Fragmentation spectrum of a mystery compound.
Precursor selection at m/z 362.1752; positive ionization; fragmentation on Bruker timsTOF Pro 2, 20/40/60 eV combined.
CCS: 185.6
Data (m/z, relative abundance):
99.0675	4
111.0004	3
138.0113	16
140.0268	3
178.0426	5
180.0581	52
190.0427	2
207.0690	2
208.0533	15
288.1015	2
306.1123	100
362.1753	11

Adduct [M+H]+ -> M = 362.1752 - 1.0073 = 361.1679 Da
Formula: C18H24ClN5O, +2.7 ppm, RDBE 9 (one of 61 candidates at 10 ppm).
Which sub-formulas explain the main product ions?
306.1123 C14H17ClN5O+, loss of butene (C4H8)
208.0533 C11H11ClNO+, loss of C7H14N4
180.0581 C10H11ClN+, loss of C8H14N4O
178.0426 C10H9ClN+, loss of C8H16N4O
138.0113 C7H5ClN+, loss of C11H20N4O
111.0004 C6H4Cl+, loss of C12H21N5O
99.0675 C3H7N4+, loss of C15H18ClNO
Matched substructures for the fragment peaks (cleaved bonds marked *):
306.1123 *n1ncnc1CNC(=O)C1CCN(c2ccccc2Cl)C1
208.0533 *C(=O)C1CCN(c2ccccc2Cl)C1
180.0581 *C1CCN(c2ccccc2Cl)C1
178.0426 *C1CCN(c2ccccc2Cl)C1
With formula C18H24ClN5O, the structure that explains the spectrum is CC(C)(C)n1ncnc1CNC(=O)C1CCN(c2ccccc2Cl)C1.
